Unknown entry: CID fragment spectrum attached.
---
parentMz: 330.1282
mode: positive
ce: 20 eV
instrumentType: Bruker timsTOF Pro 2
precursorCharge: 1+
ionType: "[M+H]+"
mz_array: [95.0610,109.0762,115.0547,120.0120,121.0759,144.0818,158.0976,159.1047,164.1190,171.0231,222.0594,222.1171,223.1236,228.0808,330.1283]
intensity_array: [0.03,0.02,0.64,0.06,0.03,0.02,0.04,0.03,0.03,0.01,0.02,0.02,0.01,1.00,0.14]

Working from [M+H]+: M = 330.1282 - 1.0073 = 329.1209 Da.
Elemental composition C17H19N3O2S (+3.4 ppm, RDBE 10), picked from 52 formulas within 10 ppm.
What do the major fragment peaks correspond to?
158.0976 C11H12N+, loss of C6H8N2O2S
121.0759 C7H9N2+, loss of C10H11NO2S
120.0120 C3H6NO2S+, loss of C14H14N2
115.0547 C9H7+, loss of C8H13N3O2S
Compound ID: 3-(1-methyl-1H-pyrazol-4-yl)-4-(3-phenylprop-2-yn-1-yl)-1lambda6-thiomorpholine-1,1-dione; molecular formula C17H19N3O2S; SMILES Cn1cc(C2CS(=O)(=O)CCN2CC#Cc2ccccc2)cn1
